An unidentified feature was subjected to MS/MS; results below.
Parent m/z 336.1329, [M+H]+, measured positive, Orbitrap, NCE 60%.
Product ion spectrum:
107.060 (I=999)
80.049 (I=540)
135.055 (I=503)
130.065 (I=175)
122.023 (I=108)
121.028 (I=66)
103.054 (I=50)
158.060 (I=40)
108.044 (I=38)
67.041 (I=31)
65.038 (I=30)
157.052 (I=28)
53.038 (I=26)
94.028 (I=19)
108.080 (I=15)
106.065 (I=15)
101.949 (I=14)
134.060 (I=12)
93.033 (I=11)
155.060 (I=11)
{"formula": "C19H17N3O3", "smiles": "o1cccc1C1CC(c2ccco2)=NN1C(=O)Nc1ccc(C)cc1"}
